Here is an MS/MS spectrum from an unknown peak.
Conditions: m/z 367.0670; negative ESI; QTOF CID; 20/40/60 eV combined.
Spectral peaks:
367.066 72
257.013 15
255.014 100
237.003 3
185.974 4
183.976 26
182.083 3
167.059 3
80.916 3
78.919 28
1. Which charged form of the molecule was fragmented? [M-H]-
2. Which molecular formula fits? C16H21BrN2O3
3. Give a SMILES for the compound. C1COCCC1C(=O)N(C)CC(=O)Nc1ccc(Br)cc1C
